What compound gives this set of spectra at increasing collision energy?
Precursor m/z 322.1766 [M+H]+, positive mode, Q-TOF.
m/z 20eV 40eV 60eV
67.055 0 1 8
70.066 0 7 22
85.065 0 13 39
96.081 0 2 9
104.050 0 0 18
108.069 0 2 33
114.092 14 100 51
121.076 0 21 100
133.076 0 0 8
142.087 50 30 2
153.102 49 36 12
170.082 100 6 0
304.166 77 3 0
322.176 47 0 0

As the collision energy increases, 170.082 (C8H12NO3+) gives way to 121.076 (C7H9N2+) as the dominant ion.
Formula: C16H23N3O4
Smiles: COCCc1ccnc(NC(=O)CN2CCCCC(O)C2=O)c1
